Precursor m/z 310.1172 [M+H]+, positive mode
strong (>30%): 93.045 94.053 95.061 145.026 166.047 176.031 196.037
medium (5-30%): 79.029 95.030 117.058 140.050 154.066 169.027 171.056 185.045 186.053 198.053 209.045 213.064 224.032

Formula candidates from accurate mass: C14H19ClF3NO (-2.6 ppm), C15H14F3N3O (+3.3 ppm), C8H17FN7O3P (-4.9 ppm); 40 CHNOPSFCl formulas within 10 ppm
Molecular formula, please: C15H14F3N3O
Assigned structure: c1cc(C(F)(F)F)ccc1N(CC)C(=O)c1ccnc(C)n1
MS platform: Bruker timsTOF Pro 2
Collision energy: 60 eV
CCS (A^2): 170.1
